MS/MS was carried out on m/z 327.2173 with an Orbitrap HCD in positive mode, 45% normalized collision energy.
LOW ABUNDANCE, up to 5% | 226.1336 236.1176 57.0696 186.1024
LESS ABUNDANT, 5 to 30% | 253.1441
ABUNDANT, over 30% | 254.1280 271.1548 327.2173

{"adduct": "[M+H]+", "precursor_ion": "C19H27N4O+", "fragments": "271.1548 C15H19N4O+; 254.1280 C15H16N3O+; 253.1441 C15H17N4+; 236.1176 C15H14N3+; 226.1336 C14H16N3+", "diagnostic_ions": "57.0696 = butyl cation", "formula": "C19H26N4O", "groups": "amide; aniline nitrogen; pyridine; pyrrolidine", "smiles": "Cc1cc(C)c2ccc(N3CCC(C(=O)NC(C)(C)C)C3)nc2n1"}
